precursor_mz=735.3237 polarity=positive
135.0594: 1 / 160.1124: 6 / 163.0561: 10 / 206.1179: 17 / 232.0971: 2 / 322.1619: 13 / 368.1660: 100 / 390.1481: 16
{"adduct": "[2M+H]+", "formula": "C22H22FNO3", "fragments": "368.1660 C22H23FNO3+, 206.1179 C12H16NO2+, 160.1124 C11H14N+", "smiles": "O=C(C1CC1c1ccc(F)cc1)N1CCC(C(=O)O)(c2ccccc2)CC1", "instrument": "Bruker timsTOF Pro 2", "collision_energy": "stepped 20/40/60 eV", "ccs": "262.9"}
